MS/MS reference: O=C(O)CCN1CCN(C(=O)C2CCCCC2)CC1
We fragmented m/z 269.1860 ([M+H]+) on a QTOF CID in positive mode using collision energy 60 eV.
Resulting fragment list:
strong (>30%): 70.0656 83.0858 99.0921
medium (5-30%): 83.0620 84.0682
weak (<5%): 71.0612 85.0764 87.0920 98.0598
CCS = 170.2
